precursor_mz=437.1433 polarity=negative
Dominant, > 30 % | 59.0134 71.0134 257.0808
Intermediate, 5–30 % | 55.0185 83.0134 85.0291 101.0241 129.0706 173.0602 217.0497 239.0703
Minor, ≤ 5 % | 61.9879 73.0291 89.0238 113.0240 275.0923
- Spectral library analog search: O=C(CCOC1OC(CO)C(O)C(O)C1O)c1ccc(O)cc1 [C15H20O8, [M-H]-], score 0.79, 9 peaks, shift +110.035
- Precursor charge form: [M-H]-
- Possible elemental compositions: C14H22F3N8O3P (+0.3 ppm), C13H33Cl2N6O2PS (+1.2 ppm), C15H30ClF2N2O6P (+1.8 ppm), C19H29Cl2F5O (-2.2 ppm), C21H26O10 (-4.6 ppm); 124 CHNOPSFCl formulas within 5 ppm
- So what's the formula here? C21H26O10
- Classification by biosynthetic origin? Polyketides / Chromanes / Chromones
- Tentative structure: c12c(cc3oc(C)cc(=O)c3c1O)OC(C(C)(C)OC1OC(CO)C(O)C(O)C1O)C2
- Identified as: Monnieriside g
- It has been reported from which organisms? Cnidium monnieri
- Instrument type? Orbitrap ID-X
- Energy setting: 60% (normalized)
